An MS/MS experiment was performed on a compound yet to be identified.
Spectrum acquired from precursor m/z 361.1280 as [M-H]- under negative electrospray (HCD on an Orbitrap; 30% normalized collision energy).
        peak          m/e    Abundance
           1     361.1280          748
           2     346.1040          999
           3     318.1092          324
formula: C19H22O7
rdbe: 9
smiles: CCCCCCOC(=O)c1cc(=O)c(O)c2c(O)c(O)c(OC)cc2c1
name: CU-CPT22
